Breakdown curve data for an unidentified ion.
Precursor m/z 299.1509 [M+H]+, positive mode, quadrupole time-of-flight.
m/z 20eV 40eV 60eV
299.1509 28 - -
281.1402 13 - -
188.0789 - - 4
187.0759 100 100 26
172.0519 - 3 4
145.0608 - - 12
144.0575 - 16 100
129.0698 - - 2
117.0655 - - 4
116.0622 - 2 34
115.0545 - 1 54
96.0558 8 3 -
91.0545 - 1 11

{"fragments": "281.1402 C16H17N4O+, 187.0759 C12H11O2+, 116.0622 C9H8+, 115.0545 C9H7+, 91.0545 C7H7+", "formula": "C16H18N4O2", "smiles": "CC(C)c1ccc2occ(C(=O)NCc3ncn(C)n3)c2c1", "name": "N-[(1-methyl-1H-1,2,4-triazol-3-yl)methyl]-5-(propan-2-yl)-1-benzofuran-3-carboxamide"}
